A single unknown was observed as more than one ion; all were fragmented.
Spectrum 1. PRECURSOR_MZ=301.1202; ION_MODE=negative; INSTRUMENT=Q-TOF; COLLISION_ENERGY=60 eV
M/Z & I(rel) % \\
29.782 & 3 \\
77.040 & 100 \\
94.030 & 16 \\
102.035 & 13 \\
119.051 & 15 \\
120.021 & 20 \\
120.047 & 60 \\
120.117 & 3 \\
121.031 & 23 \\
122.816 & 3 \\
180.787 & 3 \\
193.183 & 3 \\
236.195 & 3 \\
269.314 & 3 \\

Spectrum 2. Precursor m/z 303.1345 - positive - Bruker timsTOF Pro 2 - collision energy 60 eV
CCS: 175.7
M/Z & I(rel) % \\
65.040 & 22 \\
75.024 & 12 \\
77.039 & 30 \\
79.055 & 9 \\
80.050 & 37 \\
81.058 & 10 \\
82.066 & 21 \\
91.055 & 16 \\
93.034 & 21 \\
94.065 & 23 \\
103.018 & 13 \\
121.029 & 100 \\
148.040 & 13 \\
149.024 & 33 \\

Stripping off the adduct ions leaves 302.1275 from 301.1202 as [M-H]-; 302.1272 from 303.1345 as [M+H]+.
Q: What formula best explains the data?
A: C16H18N2O4
Q: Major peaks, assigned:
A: from the [M+H]+ precursor, 149.024 C8H5O3+; 121.029 C7H5O2+; 94.065 C6H8N+; 80.050 C5H6N+; 77.039 C6H5+
Q: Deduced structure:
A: CCc1noc(CC)c1CNC(=O)c1cccc(C(=O)O)c1
